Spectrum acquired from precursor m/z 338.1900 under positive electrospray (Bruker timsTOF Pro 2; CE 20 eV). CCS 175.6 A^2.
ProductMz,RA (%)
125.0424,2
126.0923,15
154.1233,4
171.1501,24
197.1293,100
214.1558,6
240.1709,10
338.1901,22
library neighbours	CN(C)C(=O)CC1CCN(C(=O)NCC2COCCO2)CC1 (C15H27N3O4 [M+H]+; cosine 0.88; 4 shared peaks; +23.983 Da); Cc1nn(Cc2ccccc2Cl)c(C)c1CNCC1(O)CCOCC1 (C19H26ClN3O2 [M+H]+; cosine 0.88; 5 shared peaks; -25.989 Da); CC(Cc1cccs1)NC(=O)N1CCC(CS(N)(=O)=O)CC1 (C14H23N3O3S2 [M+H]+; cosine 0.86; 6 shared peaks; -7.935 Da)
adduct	[M+H]+
neutral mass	337.1824
formula	C17H27N3O2S
fragments	197.1293 C10H17N2O2+; 171.1501 C9H19N2O+; 126.0923 C7H12NO+
smiles	CC(Cc1cccs1)NC(=O)N1CCC(CC(=O)N(C)C)CC1
